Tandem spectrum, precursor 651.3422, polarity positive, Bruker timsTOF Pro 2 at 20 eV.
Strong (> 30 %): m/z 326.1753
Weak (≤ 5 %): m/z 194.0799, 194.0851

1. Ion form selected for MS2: [2M+H]+
2. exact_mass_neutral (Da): 325.1678
3. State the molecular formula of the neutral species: C20H23NO3
4. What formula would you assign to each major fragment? 326.1753 C20H24NO3+
5. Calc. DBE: 10
6. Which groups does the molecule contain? carboxylic acid, amide, benzene ring
7. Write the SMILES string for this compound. CC(C)C(c1ccccc1)N(C)C(=O)c1cccc(CC(=O)O)c1
